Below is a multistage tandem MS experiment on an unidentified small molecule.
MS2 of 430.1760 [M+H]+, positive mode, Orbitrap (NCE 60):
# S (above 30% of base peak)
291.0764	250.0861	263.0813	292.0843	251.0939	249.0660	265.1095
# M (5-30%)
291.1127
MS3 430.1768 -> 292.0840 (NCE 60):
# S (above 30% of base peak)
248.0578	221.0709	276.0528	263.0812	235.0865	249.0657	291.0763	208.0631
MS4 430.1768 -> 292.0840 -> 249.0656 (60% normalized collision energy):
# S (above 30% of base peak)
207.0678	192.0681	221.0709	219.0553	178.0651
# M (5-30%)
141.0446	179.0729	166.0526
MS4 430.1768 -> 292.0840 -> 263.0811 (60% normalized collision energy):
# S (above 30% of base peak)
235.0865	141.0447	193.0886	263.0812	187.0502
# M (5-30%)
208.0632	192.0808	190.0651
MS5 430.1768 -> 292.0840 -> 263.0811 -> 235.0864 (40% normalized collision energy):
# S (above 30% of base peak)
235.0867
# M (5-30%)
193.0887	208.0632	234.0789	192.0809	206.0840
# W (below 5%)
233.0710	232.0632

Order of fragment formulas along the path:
C25H24N3O4+ -(C8H12NO)-> C17H12N2O3+ -(C2H3O)-> C15H9N2O2+
C25H24N3O4+ -(C8H12NO)-> C17H12N2O3+ -(CHO)-> C16H11N2O2+ -(CO)-> C15H11N2O+
Q: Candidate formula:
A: C25H23N3O4
Q: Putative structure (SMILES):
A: COc1ccc(-c2cc(C(=O)NN=C(C)c3ccc(C)o3)c3ccccc3n2)c(OC)c1
